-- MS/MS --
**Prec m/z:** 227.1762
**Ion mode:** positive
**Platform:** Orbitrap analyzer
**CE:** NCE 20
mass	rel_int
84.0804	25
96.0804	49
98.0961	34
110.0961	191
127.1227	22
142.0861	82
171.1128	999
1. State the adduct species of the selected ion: [M+H]+
2. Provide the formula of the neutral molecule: C12H22N2O2
3. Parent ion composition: C12H23N2O2+
4. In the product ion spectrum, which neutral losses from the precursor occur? C4H8 (butene) to 171.1128
5. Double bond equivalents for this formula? 3
6. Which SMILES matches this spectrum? CC(C)(C)OC(=O)N1CCCC2(CNC2)C1
